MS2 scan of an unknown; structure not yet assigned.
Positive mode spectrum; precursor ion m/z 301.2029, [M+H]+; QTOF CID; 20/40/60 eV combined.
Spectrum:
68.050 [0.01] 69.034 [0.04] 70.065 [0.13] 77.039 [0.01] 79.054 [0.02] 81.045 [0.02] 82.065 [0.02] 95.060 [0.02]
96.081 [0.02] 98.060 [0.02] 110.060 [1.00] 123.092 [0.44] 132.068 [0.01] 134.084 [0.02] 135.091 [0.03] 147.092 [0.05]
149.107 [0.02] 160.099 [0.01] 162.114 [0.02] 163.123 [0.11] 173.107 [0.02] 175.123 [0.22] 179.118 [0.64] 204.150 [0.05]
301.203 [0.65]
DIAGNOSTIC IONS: 70.065 = pyrrolinium (proline/pyrrolidine immonium)
FORMULA: C17H24N4O
GROUPS: tertiary amine; pyrrolidine; imidazole
SMILES: C1CCC(c2nc3c([nH]2)CCCC3)N1Cc1nc(C)c(C)o1
